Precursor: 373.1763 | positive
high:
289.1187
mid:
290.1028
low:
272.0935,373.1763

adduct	[M+H]+
neutral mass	372.1685
candidate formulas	C11H26F2N8S2 (+0.1 ppm), C13H24N8O3S (-0.5 ppm), C20H24N2O5 (+1.3 ppm); 39 CHNOPSFCl formulas within 5 ppm
formula	C20H24N2O5
fragments	289.1187 C15H17N2O4+
groups	carboxylic acid; amide; alcohol; benzene ring; pyridine
smiles	CC(C)CC(=O)NCCn1cc(C(=O)O)c(=O)cc1C(O)c1ccccc1
name	3-Pyridinecarboxylic acid, 1,4-dihydro-6-(hydroxyphenylmethyl)-1-[2-[(3-methyl-1-oxobutyl)amino]ethyl]-4-oxo-
instrument	Orbitrap ID-X
collision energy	20% (normalized)
